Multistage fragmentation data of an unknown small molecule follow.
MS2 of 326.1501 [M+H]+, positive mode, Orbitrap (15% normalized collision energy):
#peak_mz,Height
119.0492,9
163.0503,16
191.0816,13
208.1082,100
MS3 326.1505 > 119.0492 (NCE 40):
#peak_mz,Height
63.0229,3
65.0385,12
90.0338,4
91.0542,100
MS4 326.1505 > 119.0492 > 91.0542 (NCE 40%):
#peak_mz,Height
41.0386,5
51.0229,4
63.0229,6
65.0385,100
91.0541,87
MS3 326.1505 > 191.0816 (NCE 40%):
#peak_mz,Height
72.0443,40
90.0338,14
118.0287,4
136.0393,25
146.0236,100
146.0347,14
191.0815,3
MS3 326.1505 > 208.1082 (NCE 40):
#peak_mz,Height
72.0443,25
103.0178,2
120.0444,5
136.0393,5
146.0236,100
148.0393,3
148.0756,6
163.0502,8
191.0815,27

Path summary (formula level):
C18H20N3O3+ -(C10H13N3O2)-> C8H7O+ -(CO)-> C7H7+
C18H20N3O3+ -(C8H9NO)-> C10H11N2O2+
C18H20N3O3+ -(C8H6O)-> C10H14N3O2+
{"formula": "C18H19N3O3", "smiles": "c1(C(=O)N(C)C)cccc(NC(=O)NC2COc3ccccc32)c1"}
